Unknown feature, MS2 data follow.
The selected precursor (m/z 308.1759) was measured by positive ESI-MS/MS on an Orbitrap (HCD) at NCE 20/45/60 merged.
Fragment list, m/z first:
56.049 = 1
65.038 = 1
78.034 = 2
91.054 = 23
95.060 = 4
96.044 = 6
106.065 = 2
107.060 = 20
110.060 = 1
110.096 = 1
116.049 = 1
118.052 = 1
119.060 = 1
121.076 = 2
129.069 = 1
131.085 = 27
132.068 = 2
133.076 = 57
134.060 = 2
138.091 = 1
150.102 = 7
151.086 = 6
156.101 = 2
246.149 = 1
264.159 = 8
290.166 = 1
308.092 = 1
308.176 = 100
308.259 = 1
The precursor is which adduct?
[M+H]+
What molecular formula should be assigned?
C19H21N3O
rdbe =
11
Present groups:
amide; aniline nitrogen; benzene ring; pyridine
Structure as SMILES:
c1cccc(N2CC(NC(=O)C3CCCc4ccccc43)C2)n1
